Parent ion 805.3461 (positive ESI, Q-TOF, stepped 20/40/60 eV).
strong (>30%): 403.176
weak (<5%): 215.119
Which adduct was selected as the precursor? [2M+H]+
Proposed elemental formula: C23H22N4O3
Structure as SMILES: O=C1CCc2cc(NC(=O)C3CCOC3c3cnn(-c4ccccc4)c3)ccc2N1
